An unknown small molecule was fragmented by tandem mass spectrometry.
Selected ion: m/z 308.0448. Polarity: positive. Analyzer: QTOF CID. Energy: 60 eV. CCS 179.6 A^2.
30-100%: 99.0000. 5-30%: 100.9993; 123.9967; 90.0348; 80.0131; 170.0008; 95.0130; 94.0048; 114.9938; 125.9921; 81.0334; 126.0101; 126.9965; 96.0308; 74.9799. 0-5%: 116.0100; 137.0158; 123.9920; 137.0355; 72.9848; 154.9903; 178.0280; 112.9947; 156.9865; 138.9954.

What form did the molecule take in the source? [M+H]+. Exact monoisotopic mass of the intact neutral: 307.0360. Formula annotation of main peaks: 137.0355 C6H5N2O2+; 126.9965 C6H4ClO+; 123.9967 C6H3ClN+; 90.0348 C6H4N+; 80.0131 C4H2NO+. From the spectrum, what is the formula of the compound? C13H10ClN3O4. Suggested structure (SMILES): Cn1nc(C(=O)Nc2cc(Cl)cc(C(=O)O)c2)ccc1=O. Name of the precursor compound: 3-chloro-5-(1-methyl-6-oxo-1,6-dihydropyridazine-3-amido)benzoic acid.
